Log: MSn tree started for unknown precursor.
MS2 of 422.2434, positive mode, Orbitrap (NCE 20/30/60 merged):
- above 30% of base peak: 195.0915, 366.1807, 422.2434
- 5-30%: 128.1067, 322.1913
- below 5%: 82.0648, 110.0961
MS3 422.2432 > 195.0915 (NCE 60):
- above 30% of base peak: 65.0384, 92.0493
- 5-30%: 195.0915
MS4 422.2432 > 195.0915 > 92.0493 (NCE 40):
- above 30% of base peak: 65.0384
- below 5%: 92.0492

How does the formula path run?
C25H32N3O3+ -(C12H21NO3)-> C13H11N2+ -(C7H5N)-> C6H6N+
Q: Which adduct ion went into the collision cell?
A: [M+H]+
Q: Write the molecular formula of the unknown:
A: C25H31N3O3
Q: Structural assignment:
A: CC(C)(C)OC(=O)N1CCC(C(CO)n2c(-c3ccccc3)nc3ccccc32)CC1
